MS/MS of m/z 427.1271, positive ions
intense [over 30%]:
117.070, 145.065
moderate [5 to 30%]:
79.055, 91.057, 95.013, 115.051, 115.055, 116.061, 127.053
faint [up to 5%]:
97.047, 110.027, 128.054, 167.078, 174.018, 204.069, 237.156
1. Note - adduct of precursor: [M+Na]+
2. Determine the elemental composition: C23H20N2O5
3. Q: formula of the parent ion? C23H20N2NaO5+
4. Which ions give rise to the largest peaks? 145.065 C10H9O+, 117.070 C9H9+, 115.055 C9H7+
5. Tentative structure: c1(C(=O)Nc2cccc(OCC(=O)NC(C)c3cc4ccccc4o3)c2)ccco1
6. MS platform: Bruker timsTOF Pro 2
7. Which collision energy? 60 eV
8. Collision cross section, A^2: 188.2
